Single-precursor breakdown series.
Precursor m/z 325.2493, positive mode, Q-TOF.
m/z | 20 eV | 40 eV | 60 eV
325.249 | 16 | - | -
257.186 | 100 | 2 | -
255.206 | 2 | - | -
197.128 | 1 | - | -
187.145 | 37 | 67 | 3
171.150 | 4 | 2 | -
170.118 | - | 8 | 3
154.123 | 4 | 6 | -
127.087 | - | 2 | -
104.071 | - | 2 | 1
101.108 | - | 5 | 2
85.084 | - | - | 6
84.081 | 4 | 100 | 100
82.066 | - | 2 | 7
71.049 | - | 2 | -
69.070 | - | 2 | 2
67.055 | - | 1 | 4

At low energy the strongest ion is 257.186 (C13H25N2O3+), but at high energy 84.081 (C5H10N+) outgrows it.
Adduct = [M+H]+
Fragments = 257.186 C13H25N2O3+, 187.145 C9H19N2O2+, 84.081 C5H10N+
Formula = C18H32N2O3
Smiles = C1(NC(=O)C(CC)OC2CCCC2)CCN(C(=O)CCC)CC1
